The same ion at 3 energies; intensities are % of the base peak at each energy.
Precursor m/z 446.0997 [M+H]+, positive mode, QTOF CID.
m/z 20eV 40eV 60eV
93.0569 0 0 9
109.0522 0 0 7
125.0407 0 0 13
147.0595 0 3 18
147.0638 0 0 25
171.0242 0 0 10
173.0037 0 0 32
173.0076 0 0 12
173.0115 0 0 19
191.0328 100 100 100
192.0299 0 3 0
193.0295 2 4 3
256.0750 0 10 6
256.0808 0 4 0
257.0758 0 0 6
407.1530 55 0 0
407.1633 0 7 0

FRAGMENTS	256.0750 C10H14N3O3S+, 191.0328 C11H8FS+
FORMULA	C21H20FN3O3S2
SMILES	NS(=O)(=O)c1ccc2c(c1)CCN2CC(=O)NC(c1ccc(F)cc1)c1cccs1
